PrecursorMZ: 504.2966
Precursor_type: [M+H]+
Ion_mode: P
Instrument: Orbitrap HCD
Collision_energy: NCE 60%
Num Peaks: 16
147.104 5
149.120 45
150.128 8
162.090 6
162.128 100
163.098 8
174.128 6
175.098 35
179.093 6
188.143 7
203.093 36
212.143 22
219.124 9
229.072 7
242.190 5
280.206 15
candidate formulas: C29H37N5O3 (-0.6 ppm), C28H41NO7 (+2.0 ppm), C22H48ClFN3O2PS (+3.1 ppm), C20H45N3O9S (+3.3 ppm), C22H42FN7OS2 (+3.4 ppm); 64 CHNOPSFCl formulas within 5 ppm
formula: C29H37N5O3
fragments: 203.093 C10H11N4O+; 162.128 C11H16N+; 149.120 C10H15N+
name: Filibuvir
smiles: CCc1cc(CCC2(C3CCCC3)CC(O)=C(Cc3nc4nc(C)cc(C)n4n3)C(=O)O2)cc(CC)n1
